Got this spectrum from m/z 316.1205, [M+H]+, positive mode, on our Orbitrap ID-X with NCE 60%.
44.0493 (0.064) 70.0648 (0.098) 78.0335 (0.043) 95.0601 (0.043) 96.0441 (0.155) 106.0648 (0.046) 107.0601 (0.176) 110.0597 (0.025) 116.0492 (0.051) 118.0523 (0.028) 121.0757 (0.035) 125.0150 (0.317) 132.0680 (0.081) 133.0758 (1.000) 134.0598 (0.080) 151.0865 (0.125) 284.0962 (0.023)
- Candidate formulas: C7H16ClF2N9O (-0.7 ppm), C15H22FNOS2 (+1.7 ppm), C17H18ClN3O (-2.0 ppm); 18 CHNOPSFCl formulas within 5 ppm
- Candidate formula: C17H18ClN3O
- Top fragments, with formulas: 133.0758 C8H9N2+; 125.0150 C7H6Cl+; 107.0601 C6H7N2+; 96.0441 C5H6NO+; 70.0648 C4H8N+
- SMILES: CN(C(=O)Cc1ccccc1Cl)C1CN(c2ccccn2)C1
